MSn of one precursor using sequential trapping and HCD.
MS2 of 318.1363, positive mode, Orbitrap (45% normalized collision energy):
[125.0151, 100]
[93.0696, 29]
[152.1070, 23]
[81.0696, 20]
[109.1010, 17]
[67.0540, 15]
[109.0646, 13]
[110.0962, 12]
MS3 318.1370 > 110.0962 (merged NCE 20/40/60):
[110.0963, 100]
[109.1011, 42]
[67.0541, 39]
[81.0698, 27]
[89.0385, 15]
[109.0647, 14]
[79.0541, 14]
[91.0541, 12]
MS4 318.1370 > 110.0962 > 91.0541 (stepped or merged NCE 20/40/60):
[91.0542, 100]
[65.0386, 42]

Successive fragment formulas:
C17H21ClN3O+ -(C10H9ClN2O)-> C7H12N+ -(H5N)-> C7H7+
ADDUCT: [M+H]+
FORMULA: C17H20ClN3O
SMILES: Clc1ccc(Cc2noc(CC3CC4CCC(C3)N4)n2)cc1
